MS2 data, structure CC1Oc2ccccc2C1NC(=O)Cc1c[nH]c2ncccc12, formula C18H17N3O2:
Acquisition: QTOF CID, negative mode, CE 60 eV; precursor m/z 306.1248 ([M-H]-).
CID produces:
93.035 999 (C6H5O-); 106.042 476; 107.051 757 (C7H7O-); 117.046 159 (C7H5N2-); 118.030 76 (C7H4NO-); 119.050 36 (C8H7O-); 121.066 129 (C8H9O-); 129.046 749 (C8H5N2-); 131.062 235 (C8H7N2-); 133.065 33 (C9H9O-); 157.077 26; 233.070 33
CCS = 173.7
